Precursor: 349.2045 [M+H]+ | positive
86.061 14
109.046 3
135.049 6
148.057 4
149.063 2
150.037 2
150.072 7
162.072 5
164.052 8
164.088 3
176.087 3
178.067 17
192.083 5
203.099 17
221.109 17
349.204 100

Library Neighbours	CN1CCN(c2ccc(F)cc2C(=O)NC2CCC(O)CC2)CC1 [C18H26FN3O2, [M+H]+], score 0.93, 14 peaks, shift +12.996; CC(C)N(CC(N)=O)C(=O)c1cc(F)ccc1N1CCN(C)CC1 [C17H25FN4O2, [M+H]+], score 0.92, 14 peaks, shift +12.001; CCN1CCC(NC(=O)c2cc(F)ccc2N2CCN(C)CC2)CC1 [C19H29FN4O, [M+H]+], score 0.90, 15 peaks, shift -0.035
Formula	C18H25FN4O2
Precursor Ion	C18H26FN4O2+
Fragments	221.109 C12H14FN2O+; 203.099 C12H12FN2+; 178.067 C10H9FNO+; 164.052 C9H7FNO+; 162.072 C10H9FN+; 150.072 C9H9FN+; 135.049 C8H6FN+; 86.061 C4H8NO+
Diagnostic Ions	109.046 = fluorobenzyl
Smiles	CCN1CCC(NC(=O)c2cc(F)ccc2N2CCN(C)CC2)C1=O
Instrument	Bruker timsTOF Pro 2
Collision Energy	20/40/60 eV combined
Ccs	177.9
